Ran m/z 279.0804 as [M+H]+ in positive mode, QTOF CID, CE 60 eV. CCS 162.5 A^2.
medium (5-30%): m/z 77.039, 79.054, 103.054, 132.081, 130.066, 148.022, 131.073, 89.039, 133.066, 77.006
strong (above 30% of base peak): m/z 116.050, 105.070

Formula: C13H14N2O3S
Smiles: COC(=O)CSc1nnc(-c2ccc(C)c(C)c2)o1
Name: methyl 2-{[5-(3,4-dimethylphenyl)-1,3,4-oxadiazol-2-yl]sulfanyl}acetate
